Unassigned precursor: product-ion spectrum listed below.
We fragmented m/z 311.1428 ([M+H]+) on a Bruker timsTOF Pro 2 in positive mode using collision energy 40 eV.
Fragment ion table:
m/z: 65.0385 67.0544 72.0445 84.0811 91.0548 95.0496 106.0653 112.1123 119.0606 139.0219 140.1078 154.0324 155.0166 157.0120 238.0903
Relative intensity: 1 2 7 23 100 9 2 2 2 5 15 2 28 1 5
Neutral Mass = 310.1351
Precursor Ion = C15H23N2O3S+
Fragments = 155.0166 C7H7O2S+, 140.1078 C8H14NO+, 95.0496 C6H7O+, 91.0548 C7H7+, 84.0811 C5H10N+
Formula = C15H22N2O3S
Rdbe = 6
Groups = amide; sulfonamide; benzene ring
Smiles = CCNC(=O)C1(NS(=O)(=O)c2ccc(C)cc2)CCCC1
